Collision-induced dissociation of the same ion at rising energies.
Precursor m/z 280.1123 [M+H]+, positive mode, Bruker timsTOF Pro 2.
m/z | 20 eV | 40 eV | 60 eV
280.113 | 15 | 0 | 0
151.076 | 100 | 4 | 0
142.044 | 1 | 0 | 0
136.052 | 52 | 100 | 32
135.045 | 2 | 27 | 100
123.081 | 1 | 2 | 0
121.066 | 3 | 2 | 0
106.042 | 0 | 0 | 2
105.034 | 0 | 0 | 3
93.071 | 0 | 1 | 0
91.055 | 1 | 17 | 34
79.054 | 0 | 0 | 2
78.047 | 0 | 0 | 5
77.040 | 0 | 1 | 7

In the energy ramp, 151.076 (C9H11O2+) starts as the base peak and 135.045 (C8H7O2+) ends as it.
Note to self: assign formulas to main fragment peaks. 151.076 C9H11O2+; 135.045 C8H7O2+; 91.055 C7H7+. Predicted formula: C13H17N3O2S. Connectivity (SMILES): CCc1nnc(NCc2cccc(OC)c2OC)s1.
